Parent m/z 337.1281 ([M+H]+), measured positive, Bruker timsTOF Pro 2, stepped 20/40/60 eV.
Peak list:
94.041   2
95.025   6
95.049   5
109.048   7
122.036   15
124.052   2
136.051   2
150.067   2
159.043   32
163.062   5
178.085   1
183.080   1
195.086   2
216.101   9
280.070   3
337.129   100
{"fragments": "216.101 C11H13F3N+; 159.043 C8H6F3+; 122.036 C5H4N3O+", "formula": "C16H15F3N4O", "name": "4-amino-N-cyclopropyl-N-{[4-(trifluoromethyl)phenyl]methyl}pyrimidine-5-carboxamide", "smiles": "Nc1ncncc1C(=O)N(Cc1ccc(C(F)(F)F)cc1)C1CC1"}
